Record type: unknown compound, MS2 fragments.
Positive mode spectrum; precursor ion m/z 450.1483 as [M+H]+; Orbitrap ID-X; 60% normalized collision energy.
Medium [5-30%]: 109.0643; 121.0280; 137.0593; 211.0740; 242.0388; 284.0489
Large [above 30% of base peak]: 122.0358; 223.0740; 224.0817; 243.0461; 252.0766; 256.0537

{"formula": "C24H23N3O4S", "smiles": "COc1ccccc1OCC(=O)Nc1ccc2c(c1)Sc1ncccc1C(=O)N2C(C)C", "name": "N-(6-isopropyl-5-oxo-5,6-dihydropyrido[2,3-b][1,5]benzothiazepin-9-yl)-2-(2-methoxyphenoxy)acetamide"}
